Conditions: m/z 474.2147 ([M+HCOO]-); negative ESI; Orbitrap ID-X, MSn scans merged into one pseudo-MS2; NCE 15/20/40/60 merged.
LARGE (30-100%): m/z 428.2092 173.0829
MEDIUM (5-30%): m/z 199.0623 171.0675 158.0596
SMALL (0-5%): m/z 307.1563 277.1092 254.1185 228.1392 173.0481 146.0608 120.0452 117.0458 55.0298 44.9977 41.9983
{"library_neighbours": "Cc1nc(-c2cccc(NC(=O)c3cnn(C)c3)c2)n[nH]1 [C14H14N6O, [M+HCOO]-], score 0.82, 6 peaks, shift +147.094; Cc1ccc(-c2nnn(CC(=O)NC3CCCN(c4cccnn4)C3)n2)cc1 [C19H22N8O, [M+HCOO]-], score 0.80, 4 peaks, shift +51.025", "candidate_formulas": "C25H27N5O2 (+0.1 ppm), C17H28F5N5O2 (+0.4 ppm), C14H32FN7O5S (-1.1 ppm), C20H30F3N5S (-2.1 ppm); 47 CHNOPSFCl formulas within 5 ppm", "formula": "C25H27N5O2", "diagnostic_ions": "41.9983 = cyanate", "smiles": "Cn1cnnc1-c1cccc(NC(=O)C2CC3CCCCC3N2C(=O)c2ccccc2)c1"}
